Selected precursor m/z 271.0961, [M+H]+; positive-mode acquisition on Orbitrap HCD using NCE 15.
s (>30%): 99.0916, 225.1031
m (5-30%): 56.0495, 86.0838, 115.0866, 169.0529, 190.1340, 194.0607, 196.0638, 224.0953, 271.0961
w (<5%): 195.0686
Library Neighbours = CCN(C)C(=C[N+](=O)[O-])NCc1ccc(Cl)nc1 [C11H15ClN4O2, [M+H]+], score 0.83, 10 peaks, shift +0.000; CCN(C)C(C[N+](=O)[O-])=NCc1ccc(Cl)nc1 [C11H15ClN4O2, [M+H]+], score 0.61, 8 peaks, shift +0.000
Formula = C11H15ClN4O2
Precursor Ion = C11H16ClN4O2+
Fragments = 225.1031 C11H16ClN3+; 196.0638 C9H11ClN3+; 99.0916 C5H11N2+
Class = Organoheterocyclic compounds > Pyridines and derivatives > Halopyridines
Name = Nitenpyram
Smiles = CCN(Cc1ccc(Cl)nc1)C(=C[N+](=O)[O-])NC
